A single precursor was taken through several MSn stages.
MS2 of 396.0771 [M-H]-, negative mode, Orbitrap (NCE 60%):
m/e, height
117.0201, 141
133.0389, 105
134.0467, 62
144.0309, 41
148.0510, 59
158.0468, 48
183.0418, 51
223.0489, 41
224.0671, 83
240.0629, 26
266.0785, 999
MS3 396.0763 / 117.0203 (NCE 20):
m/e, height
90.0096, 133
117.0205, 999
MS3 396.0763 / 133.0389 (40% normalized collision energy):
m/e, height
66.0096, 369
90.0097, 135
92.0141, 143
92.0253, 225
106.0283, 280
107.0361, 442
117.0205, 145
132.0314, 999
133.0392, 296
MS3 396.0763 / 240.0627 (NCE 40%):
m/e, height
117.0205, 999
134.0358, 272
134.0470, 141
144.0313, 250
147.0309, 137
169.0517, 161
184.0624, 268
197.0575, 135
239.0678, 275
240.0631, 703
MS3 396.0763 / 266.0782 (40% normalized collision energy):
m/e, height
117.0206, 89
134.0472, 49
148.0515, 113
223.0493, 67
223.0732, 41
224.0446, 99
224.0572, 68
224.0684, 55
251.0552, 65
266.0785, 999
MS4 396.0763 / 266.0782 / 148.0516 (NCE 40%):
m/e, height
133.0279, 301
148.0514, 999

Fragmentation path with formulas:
C18H12ClFN7O-, minus C13H11ClFN3O gives C5HN4-
C18H12ClFN7O-, minus C8H6ClF gives C10H6N7O-
C18H12ClFN7O-, minus C6H4ClF gives C12H8N7O-, minus C5H2N4 gives C7H6N3O-
Formula: C18H13ClFN7O
Smiles: Cc1nn(-c2ncnc3nc[nH]c23)c2c1C(c1ccc(F)cc1Cl)CC(=O)N2
Name: TM-N1324
